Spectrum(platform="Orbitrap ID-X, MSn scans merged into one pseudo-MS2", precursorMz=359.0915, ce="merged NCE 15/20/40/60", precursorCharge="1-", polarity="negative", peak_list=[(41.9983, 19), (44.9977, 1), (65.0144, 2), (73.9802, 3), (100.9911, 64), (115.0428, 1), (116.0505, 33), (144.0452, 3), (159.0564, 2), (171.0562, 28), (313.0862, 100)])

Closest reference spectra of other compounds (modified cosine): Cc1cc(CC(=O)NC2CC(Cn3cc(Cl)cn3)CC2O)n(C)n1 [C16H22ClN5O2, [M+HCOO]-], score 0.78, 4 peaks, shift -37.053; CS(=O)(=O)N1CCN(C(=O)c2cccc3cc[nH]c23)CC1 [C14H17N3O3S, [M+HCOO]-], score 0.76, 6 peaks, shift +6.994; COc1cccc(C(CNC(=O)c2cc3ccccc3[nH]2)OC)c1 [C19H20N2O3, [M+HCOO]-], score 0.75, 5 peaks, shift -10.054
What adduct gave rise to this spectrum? [M+HCOO]-
Empirical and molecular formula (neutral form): C16H15ClN4O
Which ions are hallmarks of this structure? 41.9983 = cyanate
Deduced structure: O=C(c1cc2ccccc2[nH]1)N1CC(Cn2cc(Cl)cn2)C1
